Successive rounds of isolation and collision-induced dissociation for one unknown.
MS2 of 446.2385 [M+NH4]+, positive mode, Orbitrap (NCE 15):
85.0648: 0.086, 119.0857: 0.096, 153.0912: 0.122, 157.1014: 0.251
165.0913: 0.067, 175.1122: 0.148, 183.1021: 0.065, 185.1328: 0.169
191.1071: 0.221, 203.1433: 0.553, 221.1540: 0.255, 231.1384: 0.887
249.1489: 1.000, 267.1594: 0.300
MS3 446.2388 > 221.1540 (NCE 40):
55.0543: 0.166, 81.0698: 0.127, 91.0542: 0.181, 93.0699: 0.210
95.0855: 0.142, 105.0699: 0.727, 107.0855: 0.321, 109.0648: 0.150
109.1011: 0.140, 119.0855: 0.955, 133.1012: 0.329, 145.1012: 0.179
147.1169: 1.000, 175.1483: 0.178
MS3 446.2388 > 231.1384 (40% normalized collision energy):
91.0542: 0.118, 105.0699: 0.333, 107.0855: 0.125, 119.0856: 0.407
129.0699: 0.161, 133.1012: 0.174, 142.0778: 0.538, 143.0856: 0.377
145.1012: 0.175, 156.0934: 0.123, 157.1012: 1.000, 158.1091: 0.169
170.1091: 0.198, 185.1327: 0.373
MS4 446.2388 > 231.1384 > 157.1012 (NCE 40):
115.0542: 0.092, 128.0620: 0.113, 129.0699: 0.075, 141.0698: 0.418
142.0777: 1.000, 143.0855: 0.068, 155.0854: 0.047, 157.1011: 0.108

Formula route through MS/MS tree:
C21H36NO9+ -(C7H15NO7)-> C14H21O2+
C21H36NO9+ -(C6H17NO7)-> C15H19O2+ -(C3H6O2)-> C12H13+
Deduce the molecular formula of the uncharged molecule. C21H32O9
Ontology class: Terpene glycosides
Tentative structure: C=CC1(C)CC(O)C2C(C)C(=O)OC2C1C(C)=COC1OC(CO)C(O)C(O)C1O
